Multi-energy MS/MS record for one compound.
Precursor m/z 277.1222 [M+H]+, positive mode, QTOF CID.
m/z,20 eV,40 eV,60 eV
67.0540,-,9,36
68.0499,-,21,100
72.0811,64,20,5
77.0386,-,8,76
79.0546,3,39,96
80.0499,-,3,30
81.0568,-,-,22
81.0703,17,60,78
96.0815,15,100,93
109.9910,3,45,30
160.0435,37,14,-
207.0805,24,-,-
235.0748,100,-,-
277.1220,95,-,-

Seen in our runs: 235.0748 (C8H15N2O4S+) tops the low-energy scan, 68.0499 (C4H6N+) tops the high-energy scan.
Question: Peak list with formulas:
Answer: 235.0748 C8H15N2O4S+, 207.0805 C7H15N2O3S+, 160.0435 C6H10NO2S+, 109.9910 CH4NO3S+, 96.0815 C6H10N+, 81.0703 C6H9+, 81.0568 C5H7N+, 80.0499 C5H6N+
Question: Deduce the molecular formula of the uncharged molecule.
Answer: C11H20N2O4S
Question: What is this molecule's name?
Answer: 2-({2-azabicyclo[2.2.1]heptane-2-sulfonyl}(propan-2-yl)amino)acetic acid
Question: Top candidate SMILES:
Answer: OC(=O)CN(C(C)C)S(=O)(=O)N1CC2CCC1C2
